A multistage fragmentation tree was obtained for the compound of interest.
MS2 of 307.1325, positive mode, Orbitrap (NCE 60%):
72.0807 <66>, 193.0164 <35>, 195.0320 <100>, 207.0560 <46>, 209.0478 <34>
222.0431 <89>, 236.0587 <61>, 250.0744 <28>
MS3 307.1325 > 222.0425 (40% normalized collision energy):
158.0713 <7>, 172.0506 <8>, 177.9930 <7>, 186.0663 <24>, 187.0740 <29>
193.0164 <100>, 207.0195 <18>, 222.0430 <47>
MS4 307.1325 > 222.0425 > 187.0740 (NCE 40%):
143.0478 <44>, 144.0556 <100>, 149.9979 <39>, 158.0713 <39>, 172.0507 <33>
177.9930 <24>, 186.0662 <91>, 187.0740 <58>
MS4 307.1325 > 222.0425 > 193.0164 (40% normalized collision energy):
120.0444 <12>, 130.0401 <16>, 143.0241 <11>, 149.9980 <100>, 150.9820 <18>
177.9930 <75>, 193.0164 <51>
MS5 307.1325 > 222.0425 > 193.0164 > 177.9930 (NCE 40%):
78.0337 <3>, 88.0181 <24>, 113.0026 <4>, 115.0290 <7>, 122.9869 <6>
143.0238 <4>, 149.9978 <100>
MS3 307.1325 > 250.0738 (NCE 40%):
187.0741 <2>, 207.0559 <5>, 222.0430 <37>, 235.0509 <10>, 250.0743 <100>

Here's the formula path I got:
C15H20ClN4O+ -(C5H11N)-> C10H9ClN3O+ -(Cl)-> C10H9N3O+
C15H20ClN4O+ -(C5H11N)-> C10H9ClN3O+ -(CH3N)-> C9H6ClN2O+ -(CH3)-> C8H3ClN2O+
C15H20ClN4O+ -(C3H7N)-> C12H13ClN3O+
{"adduct": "[M+H]+", "formula": "C15H19ClN4O", "smiles": "COc1cc2ncnc(N3CCCN(C)CC3)c2cc1Cl"}
